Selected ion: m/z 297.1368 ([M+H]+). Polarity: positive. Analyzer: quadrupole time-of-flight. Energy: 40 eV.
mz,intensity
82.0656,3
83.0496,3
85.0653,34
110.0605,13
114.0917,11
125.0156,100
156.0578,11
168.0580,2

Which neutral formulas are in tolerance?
C10H18F2N4O4 (-0.3 ppm), C15H21ClN2O2 (+1.2 ppm), C13H20N4O2S (-4.0 ppm), C12H21FO7 (+8.1 ppm); 29 CHNOPSFCl formulas within 10 ppm
What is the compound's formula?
C15H21ClN2O2
Note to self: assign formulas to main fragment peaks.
156.0578 C8H11ClN+, 125.0156 C7H6Cl+, 114.0917 C6H12NO+, 110.0605 C6H8NO+, 85.0653 C5H9O+, 83.0496 C5H7O+
Putative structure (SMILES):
COC1(C(=O)N(C)Cc2ccccc2Cl)CCNCC1
